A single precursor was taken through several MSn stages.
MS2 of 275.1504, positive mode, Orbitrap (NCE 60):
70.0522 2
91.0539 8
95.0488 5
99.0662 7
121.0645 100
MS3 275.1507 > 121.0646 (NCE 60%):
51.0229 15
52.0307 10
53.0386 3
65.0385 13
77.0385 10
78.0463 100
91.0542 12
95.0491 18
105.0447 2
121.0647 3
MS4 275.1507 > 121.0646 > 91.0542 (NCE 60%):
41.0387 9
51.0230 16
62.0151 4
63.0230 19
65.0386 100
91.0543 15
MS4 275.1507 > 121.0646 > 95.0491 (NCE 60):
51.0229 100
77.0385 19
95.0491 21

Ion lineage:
C14H19N4O2+ -(C6H10N4O)-> C8H9O+ -(CH2O)-> C7H7+
C14H19N4O2+ -(C6H10N4O)-> C8H9O+ -(C2H2)-> C6H7O+
- Ionization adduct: [M+H]+
- Identify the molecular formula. C14H18N4O2
- Propose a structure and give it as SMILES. COc1ccc(CC(C)C(=O)Nc2cn(C)nn2)cc1
